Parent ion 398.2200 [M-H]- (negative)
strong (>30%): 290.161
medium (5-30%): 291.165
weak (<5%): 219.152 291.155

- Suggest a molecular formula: C21H29N5O3
- MS2 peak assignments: 290.161 C14H20N5O2-
- Double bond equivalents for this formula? 10
- Functional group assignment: amide, carbamate, benzene ring, piperidine
- Proposed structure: CC(C)(C)C(=O)N1CCC(c2n[nH]c(CNC(=O)OCc3ccccc3)n2)CC1
- MS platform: Bruker timsTOF Pro 2
- Collision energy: 20/40/60 eV combined
- Collision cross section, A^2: 232.1
